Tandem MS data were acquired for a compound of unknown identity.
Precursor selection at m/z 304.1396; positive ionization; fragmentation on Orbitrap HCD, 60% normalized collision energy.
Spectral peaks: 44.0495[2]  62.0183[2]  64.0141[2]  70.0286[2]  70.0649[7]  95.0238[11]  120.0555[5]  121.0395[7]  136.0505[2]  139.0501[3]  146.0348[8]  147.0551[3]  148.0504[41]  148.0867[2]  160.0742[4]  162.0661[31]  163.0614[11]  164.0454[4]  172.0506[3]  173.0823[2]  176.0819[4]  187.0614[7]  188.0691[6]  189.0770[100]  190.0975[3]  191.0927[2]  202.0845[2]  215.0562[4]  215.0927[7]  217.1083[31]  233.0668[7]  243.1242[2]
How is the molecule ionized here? [M+H]+. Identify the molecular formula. C14H17N5O3. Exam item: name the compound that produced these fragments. pipemidic acid. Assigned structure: CCn1cc(C(=O)O)c(=O)c2cnc(N3CCNCC3)nc21.
